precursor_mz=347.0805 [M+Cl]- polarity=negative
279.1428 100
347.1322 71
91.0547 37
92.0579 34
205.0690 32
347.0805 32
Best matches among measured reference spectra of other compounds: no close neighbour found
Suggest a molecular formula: C12H17ClN6O2
What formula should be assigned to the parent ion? C12H17Cl2N6O2-
What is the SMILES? CCOc1cc(CNn2nnnc2N)cc(Cl)c1OCC
State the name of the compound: N~1~-(3-chloro-4,5-diethoxybenzyl)-1H-tetrazole-1,5-diamine
Instrument: Orbitrap ID-X
Energy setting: NCE 15/20/60 merged
